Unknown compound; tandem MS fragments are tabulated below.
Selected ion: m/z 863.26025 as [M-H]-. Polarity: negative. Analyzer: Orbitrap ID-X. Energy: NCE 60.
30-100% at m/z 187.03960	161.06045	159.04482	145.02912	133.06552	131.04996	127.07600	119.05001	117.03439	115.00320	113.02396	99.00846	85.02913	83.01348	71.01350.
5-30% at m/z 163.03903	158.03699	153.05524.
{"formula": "C40H48O21", "smiles": "c1cc(C=CC(=O)OC2C3OC(COC(=O)CC(C(=O)O)OC(=O)CC(CC(C)C)(C(=O)OCc4ccc(OC5OC(CO)C(O)C(O)C5O)cc4)O3)C(O)C2O)ccc1O"}
